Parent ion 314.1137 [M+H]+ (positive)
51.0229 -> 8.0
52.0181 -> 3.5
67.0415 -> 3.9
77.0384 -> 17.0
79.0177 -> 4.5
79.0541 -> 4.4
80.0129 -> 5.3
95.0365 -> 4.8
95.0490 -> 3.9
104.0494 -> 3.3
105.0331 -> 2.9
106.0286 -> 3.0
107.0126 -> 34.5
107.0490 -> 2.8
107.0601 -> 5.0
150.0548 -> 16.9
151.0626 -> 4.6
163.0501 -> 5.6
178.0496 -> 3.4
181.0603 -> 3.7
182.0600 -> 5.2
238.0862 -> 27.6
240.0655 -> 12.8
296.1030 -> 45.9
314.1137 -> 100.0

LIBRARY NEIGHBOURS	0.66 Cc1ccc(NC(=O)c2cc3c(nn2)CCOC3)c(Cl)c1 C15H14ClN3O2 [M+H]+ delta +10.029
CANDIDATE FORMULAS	C16H15N3O4 (+0.5 ppm), C9H15N9O2S (-1.7 ppm), C19H14F3N (-4.5 ppm), C13H22ClF2NOS (-4.6 ppm); 23 CHNOPSFCl formulas within 5 ppm
FORMULA	C16H15N3O4
FRAGMENTS	296.1030 C16H14N3O3+, 163.0501 C8H7N2O2+, 150.0548 C8H8NO2+, 107.0126 C6H3O2+, 77.0384 C6H5+
SMILES	O=C(Nc1ccc2c(c1)OCCO2)c1cc2c(nn1)CCOC2
INSTRUMENT	Orbitrap ID-X, MSn scans merged into one pseudo-MS2
COLLISION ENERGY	NCE 20/40/45/60 merged
